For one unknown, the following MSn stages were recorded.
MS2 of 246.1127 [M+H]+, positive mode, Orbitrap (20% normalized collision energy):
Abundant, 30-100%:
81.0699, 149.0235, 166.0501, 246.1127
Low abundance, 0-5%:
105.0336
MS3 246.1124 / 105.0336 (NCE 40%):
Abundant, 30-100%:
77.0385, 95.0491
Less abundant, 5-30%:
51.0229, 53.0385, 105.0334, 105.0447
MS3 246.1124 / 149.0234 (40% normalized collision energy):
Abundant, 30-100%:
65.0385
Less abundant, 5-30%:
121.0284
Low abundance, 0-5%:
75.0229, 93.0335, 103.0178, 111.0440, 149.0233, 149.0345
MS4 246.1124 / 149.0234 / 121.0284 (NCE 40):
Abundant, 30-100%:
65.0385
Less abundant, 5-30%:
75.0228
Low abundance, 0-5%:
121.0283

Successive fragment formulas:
C14H16NO3+, minus C7H11NO2 gives C7H5O+
C14H16NO3+, minus C6H11N gives C8H5O3+, minus CO gives C7H5O2+
{"formula": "C14H15NO3", "name": "3-[(cyclohex-3-en-1-yl)carbamoyl]benzoic acid", "smiles": "c1(C(=O)NC2CC=CCC2)cccc(C(=O)O)c1"}
